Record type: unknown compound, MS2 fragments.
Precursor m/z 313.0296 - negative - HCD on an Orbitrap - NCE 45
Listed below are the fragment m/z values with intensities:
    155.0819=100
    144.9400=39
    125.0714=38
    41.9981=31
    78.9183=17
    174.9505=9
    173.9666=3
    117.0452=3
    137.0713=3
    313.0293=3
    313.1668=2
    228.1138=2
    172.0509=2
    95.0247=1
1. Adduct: [M-H]-
2. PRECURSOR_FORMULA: C11H14BrN4O2-
3. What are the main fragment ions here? 173.9666 C4H5BrN3-, 155.0819 C7H11N2O2-, 144.9400 C3H2BrN2-, 125.0714 C6H9N2O-, 117.0452 C7H5N2-, 78.9183 Br-, 41.9981 CNO-
4. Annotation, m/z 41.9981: CNO-
5. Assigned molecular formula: C11H15BrN4O2
6. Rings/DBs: 6
7. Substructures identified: amide, secondary amine, pyrrolidine, pyrazole, aryl bromide
8. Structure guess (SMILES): Brc1cn[nH]c1CNC(=O)C12CNCC1COC2
